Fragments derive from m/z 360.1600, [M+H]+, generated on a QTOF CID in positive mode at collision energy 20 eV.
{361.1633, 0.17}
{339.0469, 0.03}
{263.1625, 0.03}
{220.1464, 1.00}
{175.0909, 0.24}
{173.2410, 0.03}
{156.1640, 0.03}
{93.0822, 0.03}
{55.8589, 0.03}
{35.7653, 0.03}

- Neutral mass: 359.1513
- What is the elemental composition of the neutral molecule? C18H22ClN5O
- Functional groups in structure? lactam; pyridine; pyrazole; aryl chloride
- Translate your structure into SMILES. Cn1cc(C2C(CNc3ncccc3Cl)CCC(=O)N2C2CC2)cn1
